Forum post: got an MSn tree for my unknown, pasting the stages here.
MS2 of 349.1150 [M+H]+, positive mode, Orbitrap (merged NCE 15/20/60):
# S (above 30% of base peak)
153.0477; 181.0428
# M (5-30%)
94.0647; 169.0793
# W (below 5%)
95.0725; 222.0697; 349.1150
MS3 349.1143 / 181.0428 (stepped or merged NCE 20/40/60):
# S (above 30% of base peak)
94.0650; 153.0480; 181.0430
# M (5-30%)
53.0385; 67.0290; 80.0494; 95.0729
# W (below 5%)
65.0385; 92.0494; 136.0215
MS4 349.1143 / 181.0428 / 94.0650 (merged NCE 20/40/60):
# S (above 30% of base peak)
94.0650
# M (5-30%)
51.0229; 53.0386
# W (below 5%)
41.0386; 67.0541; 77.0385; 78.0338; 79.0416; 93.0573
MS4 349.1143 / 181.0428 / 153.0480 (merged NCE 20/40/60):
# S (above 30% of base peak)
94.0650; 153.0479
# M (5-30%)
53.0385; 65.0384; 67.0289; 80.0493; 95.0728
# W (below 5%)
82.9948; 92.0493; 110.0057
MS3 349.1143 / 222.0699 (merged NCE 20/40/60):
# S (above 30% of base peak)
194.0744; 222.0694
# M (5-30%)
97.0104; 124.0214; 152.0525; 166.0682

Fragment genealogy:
C16H21N4OS2+, minus C8H12N2S gives C8H9N2OS+, minus CO gives C7H9N2S+
Formula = C16H20N4OS2
Smiles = Cc1cc(C)nc(SCC(=O)Nc2nc3c(s2)CC(C)CC3)n1
Name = 2-[(4,6-dimethyl-2-pyrimidinyl)sulfanyl]-N-(6-methyl-4,5,6,7-tetrahydro-1,3-benzothiazol-2-yl)acetamide
